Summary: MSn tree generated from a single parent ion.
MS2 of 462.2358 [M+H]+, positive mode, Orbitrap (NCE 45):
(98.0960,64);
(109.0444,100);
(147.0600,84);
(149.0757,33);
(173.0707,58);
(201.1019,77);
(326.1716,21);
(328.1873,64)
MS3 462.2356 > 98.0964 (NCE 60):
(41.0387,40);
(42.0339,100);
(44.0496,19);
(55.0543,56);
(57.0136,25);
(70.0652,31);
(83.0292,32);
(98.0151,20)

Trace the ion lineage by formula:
C28H30F2N3O+ -(C22H18F2N2O)-> C6H12N+
{"formula": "C28H29F2N3O", "smiles": "O=c1[nH]c2ccccc2n1C1CCN(CCCC(c2ccc(F)cc2)c2ccc(F)cc2)CC1", "name": "pimozide"}
